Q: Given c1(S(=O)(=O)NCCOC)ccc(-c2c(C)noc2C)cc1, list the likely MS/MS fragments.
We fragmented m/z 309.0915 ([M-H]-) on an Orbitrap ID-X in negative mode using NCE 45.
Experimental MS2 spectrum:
high: 64.9697, 130.0656, 171.0682, 172.0761, 174.0553, 249.0333, 268.0641
mid: 63.9619, 118.0657, 138.0225, 157.0528, 157.0765, 160.0395, 173.0475, 176.1074, 185.0714, 195.0114, 221.0144, 236.0381, 309.0902
